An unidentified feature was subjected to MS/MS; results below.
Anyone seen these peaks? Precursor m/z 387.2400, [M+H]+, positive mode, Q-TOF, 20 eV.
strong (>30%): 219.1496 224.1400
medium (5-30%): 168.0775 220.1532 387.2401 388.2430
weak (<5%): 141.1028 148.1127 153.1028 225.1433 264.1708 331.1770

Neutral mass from [M+H]+: 387.2400 - 1.0073 = 386.2327 Da.
Neutral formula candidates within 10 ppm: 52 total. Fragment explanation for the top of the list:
C21H30N4O3 +2.4 ppm, 94%
C15H31N8O2P +5.1 ppm, 94%
C18H34N4O3S -6.3 ppm, 93%
C14H27FN10O2 +6.4 ppm, 94%
Rather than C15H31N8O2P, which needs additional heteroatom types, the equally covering C21H30N4O3 is selected (+2.4 ppm, RDBE 9).
Annotated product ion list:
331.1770 C17H23N4O3+, loss of butene (C4H8)
224.1400 C11H18N3O2+, loss of C10H13NO
219.1496 C13H19N2O+, loss of C8H12N2O2
168.0775 C7H10N3O2+, loss of C14H21NO
Structural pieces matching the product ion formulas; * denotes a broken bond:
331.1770 *c1cc(NC(=O)CN(C)CC(=O)Nc2c(C)cc(C)cc2C)on1
224.1400 *CN(C)CC(=O)Nc1cc(C(C)(C)C)no1
219.1496 *CN(C)CC(=O)Nc1c(C)cc(C)cc1C
168.0775 *CN(C)CC(=O)Nc1cc(*)no1
The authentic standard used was N-(3-tert-butyl-1,2-oxazol-5-yl)-2-[methyl({[(2,4,6-trimethylphenyl)carbamoyl]methyl})amino]acetamide, C21H30N4O3, SMILES Cc1cc(C)c(NC(=O)CN(C)CC(=O)Nc2cc(C(C)(C)C)no2)c(C)c1.
